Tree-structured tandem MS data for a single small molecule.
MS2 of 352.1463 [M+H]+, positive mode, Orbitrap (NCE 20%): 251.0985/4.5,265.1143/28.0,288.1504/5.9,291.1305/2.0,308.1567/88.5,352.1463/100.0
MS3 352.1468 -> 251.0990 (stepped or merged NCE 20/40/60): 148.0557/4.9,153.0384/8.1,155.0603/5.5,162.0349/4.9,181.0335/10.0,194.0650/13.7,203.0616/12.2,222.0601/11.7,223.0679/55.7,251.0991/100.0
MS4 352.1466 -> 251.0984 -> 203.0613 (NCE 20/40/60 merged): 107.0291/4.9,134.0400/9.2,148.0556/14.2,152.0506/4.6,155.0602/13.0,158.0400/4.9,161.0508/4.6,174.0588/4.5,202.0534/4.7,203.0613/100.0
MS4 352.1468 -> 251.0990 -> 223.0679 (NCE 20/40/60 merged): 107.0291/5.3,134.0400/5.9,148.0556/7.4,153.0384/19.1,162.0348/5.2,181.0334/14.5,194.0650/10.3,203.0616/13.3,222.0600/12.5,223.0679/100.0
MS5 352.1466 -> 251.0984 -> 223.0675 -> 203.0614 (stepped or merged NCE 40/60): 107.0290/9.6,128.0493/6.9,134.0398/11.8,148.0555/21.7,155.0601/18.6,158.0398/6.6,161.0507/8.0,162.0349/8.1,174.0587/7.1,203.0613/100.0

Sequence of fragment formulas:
C17H20F2N3O3+ -(C4H7NO2)-> C13H13F2N2O+ -(C2H4)-> C11H9F2N2O+
Which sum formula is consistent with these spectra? C17H19F2N3O3. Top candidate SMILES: CCn1cc(C(=O)O)c(=O)c2cc(F)c(N3CCNC(C)C3)c(F)c21. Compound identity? lomefloxacin.
